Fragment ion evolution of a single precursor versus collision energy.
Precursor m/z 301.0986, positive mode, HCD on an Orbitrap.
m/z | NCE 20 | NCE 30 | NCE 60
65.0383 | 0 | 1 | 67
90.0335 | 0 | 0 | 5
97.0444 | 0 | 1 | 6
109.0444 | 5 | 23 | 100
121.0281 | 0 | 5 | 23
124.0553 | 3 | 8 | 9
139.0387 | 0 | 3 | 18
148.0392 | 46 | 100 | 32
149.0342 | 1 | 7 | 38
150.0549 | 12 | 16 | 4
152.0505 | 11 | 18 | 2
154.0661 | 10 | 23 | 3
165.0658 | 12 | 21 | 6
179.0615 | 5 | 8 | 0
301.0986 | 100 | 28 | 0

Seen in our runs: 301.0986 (C16H14FN2O3+) tops the low-energy scan, 109.0444 (C7H6F+) tops the high-energy scan.
adduct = [M+H]+
formula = C16H13FN2O3
smiles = O=C(Cc1ccc(F)cc1)NN=Cc1ccc2c(c1)OCO2
